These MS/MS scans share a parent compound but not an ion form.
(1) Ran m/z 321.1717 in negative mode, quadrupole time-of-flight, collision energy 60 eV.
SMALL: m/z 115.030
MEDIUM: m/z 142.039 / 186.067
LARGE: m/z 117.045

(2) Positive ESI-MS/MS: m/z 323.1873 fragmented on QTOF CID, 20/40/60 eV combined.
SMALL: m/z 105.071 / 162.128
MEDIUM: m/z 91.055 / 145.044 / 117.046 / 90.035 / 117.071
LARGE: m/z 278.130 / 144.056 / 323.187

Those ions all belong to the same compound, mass 322.1790 from 321.1717 as [M-H]-; 322.1800 from 323.1873 as [M+H]+.
Question: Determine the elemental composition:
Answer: C19H22N4O
Question: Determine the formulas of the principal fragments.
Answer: from the [M-H]- precursor, 186.067 C10H8N3O-, 142.039 C8H4N3-, 117.045 C7H5N2-, 115.030 C7H3N2-
Question: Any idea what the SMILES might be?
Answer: CN(C)CC(Cc1ccccc1)NC(=O)c1cccc2cn[nH]c12
